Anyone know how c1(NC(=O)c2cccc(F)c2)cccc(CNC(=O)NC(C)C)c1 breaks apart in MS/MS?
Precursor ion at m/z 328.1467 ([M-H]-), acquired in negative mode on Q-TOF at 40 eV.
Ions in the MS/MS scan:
(269.0748,17) = C15H10FN2O2- / (243.0950,100) = C14H12FN2O- / (147.0559,10) = C8H7N2O- / (118.0304,51) / (95.0309,76) = C6H4F- / (75.0247,11)
Ion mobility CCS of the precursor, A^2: 180.8
